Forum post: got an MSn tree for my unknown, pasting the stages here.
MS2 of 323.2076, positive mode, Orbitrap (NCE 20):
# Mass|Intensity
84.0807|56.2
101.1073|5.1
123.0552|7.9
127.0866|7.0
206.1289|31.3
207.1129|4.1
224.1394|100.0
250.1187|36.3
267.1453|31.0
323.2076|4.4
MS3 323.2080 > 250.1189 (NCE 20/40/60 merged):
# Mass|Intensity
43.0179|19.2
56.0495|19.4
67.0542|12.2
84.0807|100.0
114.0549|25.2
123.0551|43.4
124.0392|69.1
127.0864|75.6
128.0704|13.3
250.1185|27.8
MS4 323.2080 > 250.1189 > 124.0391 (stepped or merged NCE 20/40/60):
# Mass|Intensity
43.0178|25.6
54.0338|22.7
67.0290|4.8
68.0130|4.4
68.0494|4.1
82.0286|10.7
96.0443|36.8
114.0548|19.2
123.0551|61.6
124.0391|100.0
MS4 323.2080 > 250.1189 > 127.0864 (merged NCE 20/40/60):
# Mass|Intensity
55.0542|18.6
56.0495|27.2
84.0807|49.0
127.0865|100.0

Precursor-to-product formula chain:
C16H27N4O3+ -(C4H11N)-> C12H16N3O3+ -(C6H10N2O)-> C6H6NO2+
C16H27N4O3+ -(C4H11N)-> C12H16N3O3+ -(C6H5NO2)-> C6H11N2O+
ADDUCT	[M+H]+
FORMULA	C16H26N4O3
SMILES	Cc1cc(CC(=O)NC2CCN(C(=O)NC(C)(C)C)CC2)no1
